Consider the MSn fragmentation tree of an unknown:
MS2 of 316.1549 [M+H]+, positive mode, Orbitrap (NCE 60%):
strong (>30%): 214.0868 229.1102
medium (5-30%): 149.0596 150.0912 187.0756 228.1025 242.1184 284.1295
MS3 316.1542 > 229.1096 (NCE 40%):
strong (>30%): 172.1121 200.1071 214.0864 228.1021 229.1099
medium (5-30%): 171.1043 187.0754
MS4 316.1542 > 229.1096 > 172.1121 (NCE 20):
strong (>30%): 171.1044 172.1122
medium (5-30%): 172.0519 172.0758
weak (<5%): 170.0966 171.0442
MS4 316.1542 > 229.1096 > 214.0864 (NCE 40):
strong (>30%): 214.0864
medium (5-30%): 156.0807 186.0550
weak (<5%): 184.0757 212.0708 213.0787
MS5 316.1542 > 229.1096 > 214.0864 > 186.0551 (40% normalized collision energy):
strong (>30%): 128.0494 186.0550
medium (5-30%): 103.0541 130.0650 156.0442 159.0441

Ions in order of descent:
C18H22NO4+ -(C4H7O2)-> C14H15NO2+ -(C2HO2)-> C12H14N+
C18H22NO4+ -(C4H7O2)-> C14H15NO2+ -(CH3)-> C13H12NO2+ -(C2H4)-> C11H8NO2+
formula	C18H21NO4
class	Alkaloids and derivatives / Cephalotaxus alkaloids
smiles	COC1=CC23CCCN2CCc2cc4c(cc2C3C1O)OCO4
name	Cephalotaxine
